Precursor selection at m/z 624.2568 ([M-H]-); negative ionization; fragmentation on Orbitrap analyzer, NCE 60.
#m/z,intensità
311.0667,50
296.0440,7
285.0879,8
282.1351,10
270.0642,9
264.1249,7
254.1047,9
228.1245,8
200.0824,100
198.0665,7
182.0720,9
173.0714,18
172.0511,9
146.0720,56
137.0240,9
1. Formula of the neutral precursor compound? C33H35N7O6
2. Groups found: amide; methoxy; aniline nitrogen; benzene ring; pyrimidine
3. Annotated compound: CHMFL-BMX-078
4. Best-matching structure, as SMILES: C=CC(=O)Nc1cc(Nc2ncc(C(=O)Nc3cc(NC(=O)c4cc(OC)c(OC)c(OC)c4)ccc3C)c(NC)n2)ccc1C
